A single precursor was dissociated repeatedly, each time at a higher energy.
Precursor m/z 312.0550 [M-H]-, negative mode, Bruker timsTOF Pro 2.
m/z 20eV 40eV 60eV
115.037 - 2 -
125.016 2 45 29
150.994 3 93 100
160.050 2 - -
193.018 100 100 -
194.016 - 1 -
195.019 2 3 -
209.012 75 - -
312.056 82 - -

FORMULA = C16H12ClN3O2
SMILES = O=C(Cc1ccc(Cl)cc1)Nc1nonc1-c1ccccc1
NAME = 2-(4-chlorophenyl)-N-(4-phenyl-1,2,5-oxadiazol-3-yl)acetamide
